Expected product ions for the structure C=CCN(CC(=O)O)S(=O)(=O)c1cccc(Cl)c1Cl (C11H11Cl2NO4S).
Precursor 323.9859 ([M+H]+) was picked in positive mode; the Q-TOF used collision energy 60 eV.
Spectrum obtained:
{"mz": [89.0392,108.9839,144.9605,172.9690],
 "intensity": [8.3,100.0,52.7,5.5]}
Ion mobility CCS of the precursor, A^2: 169.4
